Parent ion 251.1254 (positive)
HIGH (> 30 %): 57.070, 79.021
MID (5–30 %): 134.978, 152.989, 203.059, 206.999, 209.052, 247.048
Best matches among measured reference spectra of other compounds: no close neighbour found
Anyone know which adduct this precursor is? [M+Na]+
Computed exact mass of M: 228.1362
Give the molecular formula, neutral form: C12H20O4
Main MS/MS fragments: 57.070 C4H9+
What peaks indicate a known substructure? 57.070 = butyl cation
What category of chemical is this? Lipids and lipid-like molecules / Fatty Acyls
Where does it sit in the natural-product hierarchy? Fatty acids; Fatty esters
Please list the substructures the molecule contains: ester
Structure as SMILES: CCCCOC(=O)C=CC(=O)OCCCC
What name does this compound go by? Dibutyl
Instrument: Orbitrap ID-X
CE: 30% (normalized)
